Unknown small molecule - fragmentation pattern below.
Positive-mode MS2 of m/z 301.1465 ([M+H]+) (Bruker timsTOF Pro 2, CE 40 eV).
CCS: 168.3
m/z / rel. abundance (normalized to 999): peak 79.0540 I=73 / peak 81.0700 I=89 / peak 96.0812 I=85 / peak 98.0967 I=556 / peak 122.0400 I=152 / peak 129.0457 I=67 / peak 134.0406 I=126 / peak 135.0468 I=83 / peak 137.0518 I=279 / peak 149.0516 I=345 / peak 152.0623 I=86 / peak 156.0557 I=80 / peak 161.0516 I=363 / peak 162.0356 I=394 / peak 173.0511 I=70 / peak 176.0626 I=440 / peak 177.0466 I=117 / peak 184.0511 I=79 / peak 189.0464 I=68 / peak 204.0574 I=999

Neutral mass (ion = [M+H]+): 301.1465 - 1.0073 = 300.1392 Da.
formula_candidates=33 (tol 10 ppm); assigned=C16H17FN4O; error=+1.9 ppm; rdbe=10
Candidate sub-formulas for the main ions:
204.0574 C10H7FN3O+, loss of C6H11N
184.0511 C10H6N3O+, loss of C6H12FN
176.0626 C9H7FN3+, loss of C7H11NO
161.0516 C9H6FN2+, loss of C7H12N2O
156.0557 C9H6N3+, loss of C7H12FNO
98.0967 C6H12N+, loss of C10H6FN3O
96.0812 C6H10N+, loss of C10H8FN3O
81.0700 C6H9+, loss of C10H9FN4O
79.0540 C6H7+, loss of C10H11FN4O
The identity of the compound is c1(N)c(C(=O)N2CCCC3CC32)cnn1-c1ccccc1F, formula C16H17FN4O.
